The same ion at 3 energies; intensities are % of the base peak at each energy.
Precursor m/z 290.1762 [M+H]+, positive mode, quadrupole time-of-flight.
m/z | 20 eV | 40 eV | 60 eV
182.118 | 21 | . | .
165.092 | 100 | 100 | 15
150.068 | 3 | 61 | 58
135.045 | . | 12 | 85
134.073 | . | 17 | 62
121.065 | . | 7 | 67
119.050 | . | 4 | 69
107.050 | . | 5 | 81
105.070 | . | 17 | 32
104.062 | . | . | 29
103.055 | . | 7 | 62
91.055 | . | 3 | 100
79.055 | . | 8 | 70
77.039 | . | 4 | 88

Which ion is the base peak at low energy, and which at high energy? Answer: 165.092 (C10H13O2+) and 91.055 (C7H7+), respectively.
fragments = 182.118 C10H16NO2+; 165.092 C10H13O2+; 150.068 C9H10O2+; 135.045 C8H7O2+; 134.073 C9H10O+; 121.065 C8H9O+; 119.050 C8H7O+; 107.050 C7H7O+
formula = C17H23NO3
smiles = COc1ccc(CCNC(=O)CC2C=CCC2)cc1OC
